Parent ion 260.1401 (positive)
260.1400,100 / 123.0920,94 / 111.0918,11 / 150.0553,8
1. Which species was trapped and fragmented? [M+H]+
2. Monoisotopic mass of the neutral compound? 259.1321
3. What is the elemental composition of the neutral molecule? C14H17N3O2
4. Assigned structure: Cc1nn(C)c(C)c1CNc1ccc(C(=O)O)cc1
5. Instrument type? Bruker timsTOF Pro 2
6. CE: 20 eV
7. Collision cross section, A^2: 166.4
